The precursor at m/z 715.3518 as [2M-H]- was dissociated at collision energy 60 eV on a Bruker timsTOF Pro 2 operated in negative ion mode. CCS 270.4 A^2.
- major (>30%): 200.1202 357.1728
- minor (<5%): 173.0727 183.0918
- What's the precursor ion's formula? C44H43N8O2-
- What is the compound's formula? C22H22N4O
- Structural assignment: Cc1ccc2cc(C(=O)N3CCC(c4nc5ccccc5[nH]4)CC3)[nH]c2c1
